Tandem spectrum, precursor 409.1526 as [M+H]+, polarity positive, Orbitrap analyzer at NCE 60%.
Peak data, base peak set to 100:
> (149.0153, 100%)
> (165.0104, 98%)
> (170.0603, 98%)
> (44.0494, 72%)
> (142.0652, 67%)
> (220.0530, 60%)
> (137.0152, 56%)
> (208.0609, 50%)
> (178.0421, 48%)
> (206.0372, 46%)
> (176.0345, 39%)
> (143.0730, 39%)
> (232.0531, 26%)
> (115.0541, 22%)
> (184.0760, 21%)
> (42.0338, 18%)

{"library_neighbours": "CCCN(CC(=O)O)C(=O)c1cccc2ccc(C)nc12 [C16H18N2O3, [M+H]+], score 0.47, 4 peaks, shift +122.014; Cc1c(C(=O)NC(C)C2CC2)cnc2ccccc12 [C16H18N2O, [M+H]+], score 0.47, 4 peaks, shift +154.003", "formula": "C20H25ClN2O5"}
